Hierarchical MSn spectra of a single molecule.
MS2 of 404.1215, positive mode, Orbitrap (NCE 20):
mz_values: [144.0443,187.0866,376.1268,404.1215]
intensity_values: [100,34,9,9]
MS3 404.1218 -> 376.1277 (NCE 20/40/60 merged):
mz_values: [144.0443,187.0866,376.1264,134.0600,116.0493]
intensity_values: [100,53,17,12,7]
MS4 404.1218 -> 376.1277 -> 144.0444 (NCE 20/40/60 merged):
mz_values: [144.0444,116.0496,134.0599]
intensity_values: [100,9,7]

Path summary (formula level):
C20H17F3N3O3+ -(CO)-> C19H17F3N3O2+ -(C10H11F3N2O)-> C9H6NO+
Question: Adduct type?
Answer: [M+H]+
Question: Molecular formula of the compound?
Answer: C20H16F3N3O3
Question: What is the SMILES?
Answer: O=C1NCCN(C(=O)c2ccc3cc[nH]c3c2)C1c1ccc(OC(F)(F)F)cc1
